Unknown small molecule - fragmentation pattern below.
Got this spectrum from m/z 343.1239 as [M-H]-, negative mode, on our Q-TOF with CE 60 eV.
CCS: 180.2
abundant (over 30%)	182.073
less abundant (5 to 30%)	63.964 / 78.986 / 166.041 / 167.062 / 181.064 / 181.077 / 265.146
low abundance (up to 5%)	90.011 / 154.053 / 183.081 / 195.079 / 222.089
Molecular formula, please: C17H20N4O2S. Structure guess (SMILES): c1(C#N)cnc2c(C)cccc2c1NC1CCCN(S(C)(=O)=O)C1.
